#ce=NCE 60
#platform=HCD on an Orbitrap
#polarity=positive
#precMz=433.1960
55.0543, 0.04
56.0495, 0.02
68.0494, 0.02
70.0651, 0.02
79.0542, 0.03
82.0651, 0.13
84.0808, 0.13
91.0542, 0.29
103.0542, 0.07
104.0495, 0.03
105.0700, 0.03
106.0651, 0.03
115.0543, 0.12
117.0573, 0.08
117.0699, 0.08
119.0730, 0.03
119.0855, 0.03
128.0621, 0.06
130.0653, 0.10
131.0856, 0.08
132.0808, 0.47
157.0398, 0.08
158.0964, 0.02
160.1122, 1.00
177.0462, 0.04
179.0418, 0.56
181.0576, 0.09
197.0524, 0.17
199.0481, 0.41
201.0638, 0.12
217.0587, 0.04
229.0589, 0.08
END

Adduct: [M+H]+
Formula: C21H23F3N6O
Fragments: 160.1122 C11H14N+; 132.0808 C9H10N+; 130.0653 C9H8N+; 117.0699 C9H9+; 115.0543 C9H7+; 91.0542 C7H7+; 84.0808 C5H10N+; 82.0651 C5H8N+
Rdbe: 12
Name: Vofopitant
Smiles: COc1ccc(-n2nnnc2C(F)(F)F)cc1CNC1CCCNC1c1ccccc1
